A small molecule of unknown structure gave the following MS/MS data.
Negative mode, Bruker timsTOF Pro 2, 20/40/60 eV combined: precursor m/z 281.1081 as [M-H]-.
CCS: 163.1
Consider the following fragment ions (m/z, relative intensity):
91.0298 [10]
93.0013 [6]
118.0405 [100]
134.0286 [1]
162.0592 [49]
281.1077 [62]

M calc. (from [M-H]-): 281.1081 + 1.0073 = 282.1154 Da
formula_candidates=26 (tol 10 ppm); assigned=C12H18N4O2S; error=+1.2 ppm; rdbe=6
Fragments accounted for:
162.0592 C6H12NO2S-, loss of C6H5N3
118.0405 C6H4N3-, loss of C6H13NO2S
93.0013 C2H5O2S-, loss of C10H12N4
Substructure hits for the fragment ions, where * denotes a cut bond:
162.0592 *C(NS(=O)(=O)CC)C(C)C
118.0405 *c1nnc2ccccn12
93.0013 *S(=O)(=O)CC
Answer: C12H18N4O2S, c1ccc2nnc(C(NS(=O)(=O)CC)C(C)C)n2c1
